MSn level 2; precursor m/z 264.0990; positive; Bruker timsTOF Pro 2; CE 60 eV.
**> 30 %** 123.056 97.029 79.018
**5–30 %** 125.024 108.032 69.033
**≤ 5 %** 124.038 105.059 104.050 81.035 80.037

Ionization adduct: [M+H]+. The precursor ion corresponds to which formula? C12H14N3O4+. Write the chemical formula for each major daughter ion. 125.024 C6H5O3+, 123.056 C6H7N2O+, 108.032 C5H4N2O+, 97.029 C5H5O2+, 79.018 C5H3O+. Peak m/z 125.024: C6H5O3+. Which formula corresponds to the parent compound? C12H13N3O4. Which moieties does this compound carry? carboxylic acid, amide, furan, pyrazole. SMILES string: CCc1cc(C(=O)NCc2ccc(C(=O)O)o2)n[nH]1.
